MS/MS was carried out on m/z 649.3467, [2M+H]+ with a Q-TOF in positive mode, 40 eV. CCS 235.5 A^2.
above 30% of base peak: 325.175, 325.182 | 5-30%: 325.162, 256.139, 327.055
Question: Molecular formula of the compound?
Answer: C17H20N6O
Question: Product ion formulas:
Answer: 325.175 C17H21N6O+
